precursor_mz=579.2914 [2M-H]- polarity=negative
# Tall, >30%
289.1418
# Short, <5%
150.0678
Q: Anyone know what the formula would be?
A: C13H18N6O2
Q: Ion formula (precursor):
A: C26H35N12O4-
Q: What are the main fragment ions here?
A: 289.1418 C13H17N6O2-
Q: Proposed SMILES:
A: Cc1c(C(=O)N2CCC(c3nc(=O)[nH][nH]3)CC2)cnn1C
Q: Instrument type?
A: Bruker timsTOF Pro 2
Q: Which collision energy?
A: 20/40/60 eV combined
Q: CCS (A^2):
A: 241.3
